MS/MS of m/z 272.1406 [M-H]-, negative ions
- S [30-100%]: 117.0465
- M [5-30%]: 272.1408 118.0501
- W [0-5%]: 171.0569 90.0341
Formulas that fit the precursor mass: C15H19N3O2 (+0.5 ppm), C12H23ClF3N (+2.8 ppm), C12H20FN3O3 (-3.6 ppm), C10H19F4N3O (+5.3 ppm), C13H18F3N3 (+9.5 ppm); 13 CHNOPSFCl formulas within 10 ppm
Molecular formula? C15H19N3O2
Major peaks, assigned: 117.0465 C7H5N2-
What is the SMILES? N#Cc1ccc(NC(=O)CCN2CCCC2CO)cc1
Instrument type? Bruker timsTOF Pro 2
Energy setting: 20/40/60 eV combined
CCS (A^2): 166.6
